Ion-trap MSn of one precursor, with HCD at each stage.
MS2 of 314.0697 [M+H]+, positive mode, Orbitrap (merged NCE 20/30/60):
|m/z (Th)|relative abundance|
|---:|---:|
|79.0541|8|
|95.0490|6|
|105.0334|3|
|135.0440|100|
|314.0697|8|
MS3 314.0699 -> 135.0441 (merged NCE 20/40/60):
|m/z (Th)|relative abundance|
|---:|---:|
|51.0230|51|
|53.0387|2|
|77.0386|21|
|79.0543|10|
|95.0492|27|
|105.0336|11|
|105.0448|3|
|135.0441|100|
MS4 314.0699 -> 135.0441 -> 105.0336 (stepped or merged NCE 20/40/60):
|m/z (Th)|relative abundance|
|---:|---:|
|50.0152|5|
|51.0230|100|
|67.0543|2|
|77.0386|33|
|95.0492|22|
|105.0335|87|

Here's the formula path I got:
C16H13ClN3O2+ -(C8H6ClN3)-> C8H7O2+ -(CH2O)-> C7H5O+
FORMULA: C16H12ClN3O2
NAME: MBCQ
SMILES: c1cc2ncnc(NCc3ccc4c(c3)OCO4)c2cc1Cl
